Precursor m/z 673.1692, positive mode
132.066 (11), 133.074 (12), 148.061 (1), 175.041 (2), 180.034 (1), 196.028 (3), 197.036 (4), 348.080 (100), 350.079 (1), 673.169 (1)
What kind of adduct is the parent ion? [2M+Na]+
Molecule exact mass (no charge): 325.0896
What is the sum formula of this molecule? C14H16FN3O3S
Can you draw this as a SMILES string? CC(C)n1cnc(S(=O)(=O)N2CCOc3cccc(F)c32)c1
Instrument: Bruker timsTOF Pro 2
CE: 20/40/60 eV combined
CCS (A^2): 246.3
